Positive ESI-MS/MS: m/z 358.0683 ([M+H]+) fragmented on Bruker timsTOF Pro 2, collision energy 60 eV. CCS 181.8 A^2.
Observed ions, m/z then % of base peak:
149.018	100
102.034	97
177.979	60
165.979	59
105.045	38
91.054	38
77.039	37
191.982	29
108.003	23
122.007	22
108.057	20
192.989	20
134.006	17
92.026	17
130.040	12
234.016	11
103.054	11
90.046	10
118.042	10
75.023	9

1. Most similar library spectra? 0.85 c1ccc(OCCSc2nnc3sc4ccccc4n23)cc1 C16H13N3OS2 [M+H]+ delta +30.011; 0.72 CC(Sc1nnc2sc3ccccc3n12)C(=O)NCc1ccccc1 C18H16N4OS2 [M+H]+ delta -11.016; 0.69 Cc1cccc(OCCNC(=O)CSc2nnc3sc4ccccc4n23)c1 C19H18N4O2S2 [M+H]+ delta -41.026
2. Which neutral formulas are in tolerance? C17H15N3O2S2 (+1.3 ppm), C12H10F3N7OS (-2.6 ppm), C14H13F6NOS (-3.3 ppm), C13H12F5NO5 (-7.1 ppm); 125 CHNOPSFCl formulas within 10 ppm
3. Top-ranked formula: C17H15N3O2S2
4. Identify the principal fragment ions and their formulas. 234.016 C10H8N3S2+; 103.054 C8H7+; 91.054 C7H7+; 90.046 C7H6+; 77.039 C6H5+
5. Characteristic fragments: 77.039 = phenyl
6. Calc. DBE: 12
7. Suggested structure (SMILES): COc1cccc(OCCSc2nnc3sc4ccccc4n23)c1
